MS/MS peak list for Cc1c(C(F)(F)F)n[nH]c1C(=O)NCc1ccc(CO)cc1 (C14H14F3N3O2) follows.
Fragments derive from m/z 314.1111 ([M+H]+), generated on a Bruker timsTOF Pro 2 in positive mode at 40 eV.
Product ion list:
n|Peak m/z|RA|ion
1|77.0390|67|C6H5+
2|79.0542|6|C6H7+
3|91.0546|70|C7H7+
4|93.0704|100|C7H9+
5|103.0566|5|
6|119.0735|10|
7|121.0654|73|
8|177.0276|25|C6H4F3N2O+
Ion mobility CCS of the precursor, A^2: 170.9
